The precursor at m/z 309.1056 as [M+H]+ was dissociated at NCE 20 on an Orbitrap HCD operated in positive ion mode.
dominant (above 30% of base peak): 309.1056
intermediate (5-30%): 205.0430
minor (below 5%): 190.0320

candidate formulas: C18H16N2OS (0.0 ppm), C10H18ClFN6S (-1.0 ppm), C8H14F2N8OS (+1.3 ppm), C15H14F2N2O3 (+3.5 ppm), C13H16F4N2S (+4.2 ppm); 25 CHNOPSFCl formulas within 5 ppm
formula: C18H16N2OS
smiles: n1cc(C(=O)NC(C)c2ccccc2)ccc1-c1cccs1
name: N-(1-PHENYLETHYL)-6-(THIOPHEN-2-YL)PYRIDINE-3-CARBOXAMIDE
